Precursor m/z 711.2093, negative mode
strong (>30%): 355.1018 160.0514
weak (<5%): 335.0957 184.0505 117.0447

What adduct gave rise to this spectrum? [2M-H]-
What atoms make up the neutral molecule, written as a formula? C18H14F2N4O2
Annotate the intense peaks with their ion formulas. 160.0514 C8H6N3O-
Substructure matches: lactam; benzene ring; pyrimidine; aryl fluoride
Structure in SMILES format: O=C1CC(Nc2nc3ccccc3c(=O)[nH]2)CN1c1c(F)cccc1F
Instrument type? Bruker timsTOF Pro 2
Collision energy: 20/40/60 eV combined
CCS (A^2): 275.5
